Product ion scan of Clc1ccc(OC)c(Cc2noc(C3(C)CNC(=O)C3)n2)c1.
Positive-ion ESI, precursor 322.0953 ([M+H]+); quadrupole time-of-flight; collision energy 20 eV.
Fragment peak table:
+++ (over 30%): [155.0264 [C8H8ClO+], 265.0745 [C13H14ClN2O2+], 322.0956 [C15H17ClN3O3+]]
++ (5 to 30%): [98.0601 [C5H8NO+], 293.0687 [C14H14ClN2O3+]]
+ (up to 5%): [125.0155 [C7H6Cl+], 197.0494 [C9H10ClN2O+], 258.0991]
CCS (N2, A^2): 170.6
